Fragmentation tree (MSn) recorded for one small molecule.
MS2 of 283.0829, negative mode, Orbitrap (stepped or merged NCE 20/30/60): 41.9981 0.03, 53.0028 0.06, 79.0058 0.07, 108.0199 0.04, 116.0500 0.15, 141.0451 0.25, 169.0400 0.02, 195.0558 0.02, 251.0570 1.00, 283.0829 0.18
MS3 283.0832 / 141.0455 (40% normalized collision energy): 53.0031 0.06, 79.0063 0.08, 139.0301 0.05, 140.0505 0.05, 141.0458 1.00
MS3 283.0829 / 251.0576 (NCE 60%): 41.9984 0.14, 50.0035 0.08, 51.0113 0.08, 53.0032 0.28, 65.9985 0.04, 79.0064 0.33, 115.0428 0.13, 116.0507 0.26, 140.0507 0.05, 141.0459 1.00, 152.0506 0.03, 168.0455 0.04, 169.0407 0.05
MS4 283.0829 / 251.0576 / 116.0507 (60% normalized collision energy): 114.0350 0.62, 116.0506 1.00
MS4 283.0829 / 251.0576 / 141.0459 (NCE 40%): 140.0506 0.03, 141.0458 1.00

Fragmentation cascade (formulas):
C14H11N4O3-, minus C5H6N2O3 gives C9H5N2-
C14H11N4O3-, minus CH4O gives C13H7N4O2-, minus C5HN3O2 gives C8H6N-
C14H11N4O3-, minus CH4O gives C13H7N4O2-, minus C4H2N2O2 gives C9H5N2-
{"adduct": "[M-H]-", "formula": "C14H12N4O3", "smiles": "COC(=O)c1[nH]ncc1NC(=O)c1ccc2cc[nH]c2c1"}
